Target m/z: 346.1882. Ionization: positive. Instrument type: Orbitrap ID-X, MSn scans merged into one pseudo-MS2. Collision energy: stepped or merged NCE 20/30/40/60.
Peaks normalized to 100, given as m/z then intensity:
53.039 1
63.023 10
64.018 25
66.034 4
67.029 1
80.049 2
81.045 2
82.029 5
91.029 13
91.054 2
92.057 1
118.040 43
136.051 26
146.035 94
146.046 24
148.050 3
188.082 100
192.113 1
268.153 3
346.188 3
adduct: [M+H]+
neutral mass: 345.1801
formula: C17H23N5O3
fragments: 188.082 C10H10N3O+; 146.035 C7H4N3O+; 118.040 C6H4N3+
smiles: c1(C(=O)N2CCN(C(=O)COC)CC2)cnc2c(cnn2C(C)C)c1
